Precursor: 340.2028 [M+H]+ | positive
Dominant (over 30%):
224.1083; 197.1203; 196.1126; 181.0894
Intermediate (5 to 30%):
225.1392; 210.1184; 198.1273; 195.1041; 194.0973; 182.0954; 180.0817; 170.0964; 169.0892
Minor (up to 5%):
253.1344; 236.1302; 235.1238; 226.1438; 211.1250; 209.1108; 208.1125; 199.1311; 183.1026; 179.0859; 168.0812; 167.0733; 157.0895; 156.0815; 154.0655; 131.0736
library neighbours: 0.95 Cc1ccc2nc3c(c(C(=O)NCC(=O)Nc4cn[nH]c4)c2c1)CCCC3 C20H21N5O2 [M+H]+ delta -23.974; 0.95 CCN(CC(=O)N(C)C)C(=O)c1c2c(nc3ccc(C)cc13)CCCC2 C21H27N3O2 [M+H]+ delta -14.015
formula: C20H25N3O2
rdbe: 10
smiles: Cc1ccc2nc3c(c(C(=O)N(CC(N)=O)C(C)C)c2c1)CCCC3
name: 2-[1-(7-methyl-1,2,3,4-tetrahydroacridin-9-yl)-N-(propan-2-yl)formamido]acetamide
instrument: Bruker timsTOF Pro 2
collision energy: 60 eV
ccs: 179.7
